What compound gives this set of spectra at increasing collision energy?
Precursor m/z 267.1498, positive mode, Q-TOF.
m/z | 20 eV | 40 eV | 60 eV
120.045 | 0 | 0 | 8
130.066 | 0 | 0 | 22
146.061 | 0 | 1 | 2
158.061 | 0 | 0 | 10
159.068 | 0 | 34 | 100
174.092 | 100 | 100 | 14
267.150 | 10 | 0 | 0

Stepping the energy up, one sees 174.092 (C11H12NO+) lose its lead to 159.068 (C10H9NO+).
- Give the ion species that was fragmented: [M+H]+
- Which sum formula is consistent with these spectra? C17H18N2O
- Connectivity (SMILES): CCc1cc(OCC2(CC#N)CC2)c2ccccc2n1
